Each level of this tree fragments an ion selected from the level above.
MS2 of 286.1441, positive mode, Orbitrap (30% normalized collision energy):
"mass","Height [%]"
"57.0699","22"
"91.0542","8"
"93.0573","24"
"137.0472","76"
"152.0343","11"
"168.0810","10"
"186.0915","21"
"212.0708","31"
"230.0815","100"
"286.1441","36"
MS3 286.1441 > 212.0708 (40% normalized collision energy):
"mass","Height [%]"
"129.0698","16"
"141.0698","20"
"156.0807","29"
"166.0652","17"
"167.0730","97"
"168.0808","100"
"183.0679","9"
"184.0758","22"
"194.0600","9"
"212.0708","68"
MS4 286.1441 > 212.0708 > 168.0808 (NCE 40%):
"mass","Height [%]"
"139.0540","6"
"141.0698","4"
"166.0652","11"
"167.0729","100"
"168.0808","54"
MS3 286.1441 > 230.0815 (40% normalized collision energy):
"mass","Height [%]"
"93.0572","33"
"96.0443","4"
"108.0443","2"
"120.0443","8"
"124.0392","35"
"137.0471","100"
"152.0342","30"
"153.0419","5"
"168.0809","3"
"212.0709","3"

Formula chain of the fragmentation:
C17H20NO3+ -(C4H10O)-> C13H10NO2+ -(CO2)-> C12H10N+
C17H20NO3+ -(C4H8)-> C13H12NO3+
What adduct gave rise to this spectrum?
[M+H]+
Formula:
C17H19NO3
Structure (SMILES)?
CCCCNc1cc(C(=O)O)ccc1Oc1ccccc1
